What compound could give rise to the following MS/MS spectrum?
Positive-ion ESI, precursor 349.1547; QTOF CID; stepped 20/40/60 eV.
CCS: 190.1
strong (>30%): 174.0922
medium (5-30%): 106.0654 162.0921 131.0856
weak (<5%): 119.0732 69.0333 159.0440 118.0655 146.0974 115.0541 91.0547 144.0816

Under [M+H]+, neutral M equals 349.1547 - 1.0073 = 348.1474 Da.
For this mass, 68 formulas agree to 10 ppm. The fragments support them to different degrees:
C21H20N2O3 +0.1 ppm, 100%
C11H18F2N8O3 +1.2 ppm, 100%
C14H20N8OS -1.9 ppm, 100%
C16H21ClN6O +2.5 ppm, 100%
Equal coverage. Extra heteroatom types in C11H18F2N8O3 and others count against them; C21H20N2O3 stands (+0.1 ppm, RDBE 13).
Peak-by-peak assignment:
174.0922 C11H12NO+, loss of C10H9NO2
162.0921 C10H12NO+, loss of C11H9NO2
131.0856 C10H11+, loss of C11H10N2O3
119.0732 C8H9N+, loss of C13H12NO3
106.0654 C7H8N+, loss of C14H13NO3
Conclusion: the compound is O=C(NCc1ccc(N2CCCC2=O)cc1)C1=Cc2ccccc2OC1, formula C21H20N2O3.
